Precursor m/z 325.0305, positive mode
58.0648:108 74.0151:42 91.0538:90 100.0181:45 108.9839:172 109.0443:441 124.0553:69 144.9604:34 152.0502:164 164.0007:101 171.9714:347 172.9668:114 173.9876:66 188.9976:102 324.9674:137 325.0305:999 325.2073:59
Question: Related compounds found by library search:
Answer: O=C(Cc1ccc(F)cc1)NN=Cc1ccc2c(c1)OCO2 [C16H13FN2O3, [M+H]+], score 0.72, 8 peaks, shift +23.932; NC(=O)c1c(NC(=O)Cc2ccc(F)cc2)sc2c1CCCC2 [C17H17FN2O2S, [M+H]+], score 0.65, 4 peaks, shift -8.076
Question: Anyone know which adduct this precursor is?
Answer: [M+H]+
Question: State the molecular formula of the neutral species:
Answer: C15H11Cl2FN2O
Question: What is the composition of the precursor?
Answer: C15H12Cl2FN2O+
Question: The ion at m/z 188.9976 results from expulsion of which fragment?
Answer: C8H5FO
Question: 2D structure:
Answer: O=C(Cc1ccc(F)cc1)NN=Cc1ccc(Cl)cc1Cl
Question: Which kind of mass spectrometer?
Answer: Orbitrap ID-X, MSn scans merged into one pseudo-MS2
Question: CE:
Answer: stepped or merged NCE 15/20/40/60
